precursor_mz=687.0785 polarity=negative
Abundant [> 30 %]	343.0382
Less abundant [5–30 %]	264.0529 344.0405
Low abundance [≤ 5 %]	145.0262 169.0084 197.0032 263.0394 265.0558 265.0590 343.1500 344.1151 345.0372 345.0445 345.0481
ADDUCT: [2M-H]-
NEUTRAL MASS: 344.0442
FORMULA: C14H11F3N2O3S
INSTRUMENT: Bruker timsTOF Pro 2
COLLISION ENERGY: 60 eV
CCS: 245.5
